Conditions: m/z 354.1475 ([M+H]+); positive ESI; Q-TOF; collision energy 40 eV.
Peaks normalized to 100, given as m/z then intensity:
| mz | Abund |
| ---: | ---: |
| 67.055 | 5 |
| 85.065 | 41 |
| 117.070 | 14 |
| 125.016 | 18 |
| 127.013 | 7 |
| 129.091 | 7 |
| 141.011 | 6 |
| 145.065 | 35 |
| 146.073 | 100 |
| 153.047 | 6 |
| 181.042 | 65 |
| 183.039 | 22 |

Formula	C18H24ClNO4
Smiles	CC(OCC1CCCO1)C(=O)NC1CCCOc2c(Cl)cccc21
Name	N-(9-chloro-2,3,4,5-tetrahydro-1-benzoxepin-5-yl)-2-[(oxolan-2-yl)methoxy]propanamide
